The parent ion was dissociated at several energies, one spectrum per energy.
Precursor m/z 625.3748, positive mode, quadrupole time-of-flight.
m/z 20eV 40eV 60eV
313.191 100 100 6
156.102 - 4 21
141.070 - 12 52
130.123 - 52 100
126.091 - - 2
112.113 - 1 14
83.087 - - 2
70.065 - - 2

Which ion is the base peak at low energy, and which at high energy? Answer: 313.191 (C19H25N2O2+) and 130.123 (C7H16NO+), respectively.
Q: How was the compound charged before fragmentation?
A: [2M+H]+
Q: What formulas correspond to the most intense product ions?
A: 313.191 C19H25N2O2+; 156.102 C8H14NO2+; 141.070 C11H9+; 130.123 C7H16NO+; 112.113 C7H14N+
Q: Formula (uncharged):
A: C19H24N2O2
Q: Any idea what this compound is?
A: 4-(hydroxymethyl)-4-methyl-N-[(naphthalen-2-yl)methyl]piperidine-1-carboxamide
Q: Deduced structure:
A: CC1(CO)CCN(C(=O)NCc2ccc3ccccc3c2)CC1
